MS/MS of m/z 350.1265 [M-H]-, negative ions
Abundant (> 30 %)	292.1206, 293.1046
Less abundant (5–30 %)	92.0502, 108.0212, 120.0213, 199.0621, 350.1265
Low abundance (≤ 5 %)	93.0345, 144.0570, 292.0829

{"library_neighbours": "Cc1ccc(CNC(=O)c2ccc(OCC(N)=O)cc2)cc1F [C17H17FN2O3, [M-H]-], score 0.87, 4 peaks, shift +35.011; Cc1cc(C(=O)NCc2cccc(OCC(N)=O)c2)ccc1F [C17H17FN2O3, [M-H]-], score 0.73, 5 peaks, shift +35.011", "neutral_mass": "351.1331", "formula": "C18H17N5O3", "smiles": "NC(=O)COc1ccc(C(=O)NCc2ccnc(-n3ccnc3)c2)cc1", "instrument": "Orbitrap ID-X", "collision_energy": "30% (normalized)"}
